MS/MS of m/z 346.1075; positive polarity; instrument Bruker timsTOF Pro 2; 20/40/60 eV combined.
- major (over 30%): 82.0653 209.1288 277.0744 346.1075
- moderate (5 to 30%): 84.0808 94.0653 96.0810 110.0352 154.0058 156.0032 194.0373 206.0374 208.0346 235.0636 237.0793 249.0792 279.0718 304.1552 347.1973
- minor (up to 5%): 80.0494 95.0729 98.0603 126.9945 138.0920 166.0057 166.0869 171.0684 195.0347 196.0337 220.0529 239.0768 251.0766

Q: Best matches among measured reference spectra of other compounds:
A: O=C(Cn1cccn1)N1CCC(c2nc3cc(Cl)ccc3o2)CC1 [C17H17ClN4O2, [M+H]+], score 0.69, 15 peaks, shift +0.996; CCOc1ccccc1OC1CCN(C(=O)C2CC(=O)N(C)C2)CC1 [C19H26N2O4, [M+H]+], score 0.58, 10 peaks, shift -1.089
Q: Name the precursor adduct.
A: [M+H]+
Q: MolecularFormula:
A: C16H16ClN5O2
Q: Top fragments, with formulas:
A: 277.0744 C14H14ClN2O2+; 206.0374 C11H9ClNO+; 82.0653 C5H8N+
Q: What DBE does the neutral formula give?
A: 11
Q: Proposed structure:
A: O=C(Cn1cncn1)N1CCC(c2nc3cc(Cl)ccc3o2)CC1
